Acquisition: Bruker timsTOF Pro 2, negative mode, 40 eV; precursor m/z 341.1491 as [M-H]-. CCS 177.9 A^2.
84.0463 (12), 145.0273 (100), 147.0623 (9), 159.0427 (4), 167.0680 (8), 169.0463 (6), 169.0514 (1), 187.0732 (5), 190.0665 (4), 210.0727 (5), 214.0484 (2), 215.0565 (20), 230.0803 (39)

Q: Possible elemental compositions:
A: C17H21F3N2O2 (+2.5 ppm), C10H18F4N8O (+7.0 ppm), C14H30O5S2 (+8.5 ppm), C17H27O5P (-9.5 ppm); 57 CHNOPSFCl formulas within 10 ppm
Q: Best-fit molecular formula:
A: C17H21F3N2O2
Q: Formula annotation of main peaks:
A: 230.0803 C11H11F3NO-; 215.0565 C10H8F3NO-; 145.0273 C7H4F3-
Q: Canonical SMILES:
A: CC(=O)NC(C)(C(=O)NC(C)C1CC1)c1cccc(C(F)(F)F)c1
